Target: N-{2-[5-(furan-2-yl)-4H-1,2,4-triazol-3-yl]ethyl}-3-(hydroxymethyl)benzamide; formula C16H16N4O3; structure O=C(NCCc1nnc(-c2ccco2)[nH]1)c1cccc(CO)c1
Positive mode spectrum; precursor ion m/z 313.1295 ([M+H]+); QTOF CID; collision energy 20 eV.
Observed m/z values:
dominant [above 30% of base peak]: 135.045 [C8H7O2+]	162.067 [C8H8N3O+]	295.119 [C16H15N4O2+]	313.130 [C16H17N4O3+]
intermediate [5-30%]: 266.092 [C15H12N3O2+]	277.109 [C16H13N4O+]
minor [below 5%]: 89.039 [C7H5+]
